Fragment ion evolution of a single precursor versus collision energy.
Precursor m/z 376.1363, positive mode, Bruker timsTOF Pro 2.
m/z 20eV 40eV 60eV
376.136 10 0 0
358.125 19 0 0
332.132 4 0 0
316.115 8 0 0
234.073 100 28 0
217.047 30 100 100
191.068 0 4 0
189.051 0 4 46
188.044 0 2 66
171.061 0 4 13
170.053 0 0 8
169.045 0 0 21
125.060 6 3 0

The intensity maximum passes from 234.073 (C13H10F2NO+) at low energy to 217.047 (C13H7F2O+) at high energy.
- Adduct: [M+H]+
- Elemental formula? C20H19F2NO4
- Structure, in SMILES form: O=C(O)CC1(NC(=O)c2ccc(-c3ccc(F)cc3)cc2F)CCOCC1
